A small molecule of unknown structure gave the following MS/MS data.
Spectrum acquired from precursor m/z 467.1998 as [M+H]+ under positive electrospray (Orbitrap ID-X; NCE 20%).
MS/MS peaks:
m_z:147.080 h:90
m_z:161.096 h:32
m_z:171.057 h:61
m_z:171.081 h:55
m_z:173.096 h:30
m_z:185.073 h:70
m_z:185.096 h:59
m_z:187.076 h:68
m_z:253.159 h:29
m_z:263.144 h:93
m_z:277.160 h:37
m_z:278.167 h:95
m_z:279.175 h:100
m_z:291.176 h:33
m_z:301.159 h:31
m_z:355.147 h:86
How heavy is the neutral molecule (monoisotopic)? 466.1922
Report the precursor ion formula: C25H33ClFO5+
Product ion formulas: 279.175 C17H24FO2+, 278.167 C17H23FO2+, 147.080 C10H11O+
What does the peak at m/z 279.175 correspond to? C17H24FO2+
The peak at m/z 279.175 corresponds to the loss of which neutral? C8H9ClO3
Proposed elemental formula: C25H32ClFO5
Ring/double-bond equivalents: 9
Chemical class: Pregnane steroids
Identify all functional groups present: ester, ketone, alcohol, steroid-type tetracycle
Compound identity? Clobetasol propionate
Structure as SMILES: O=C1C=CC2(C)C(=C1)CCC1C3CC(C)C(OC(=O)CC)(C(=O)CCl)C3(C)CC(O)C12F
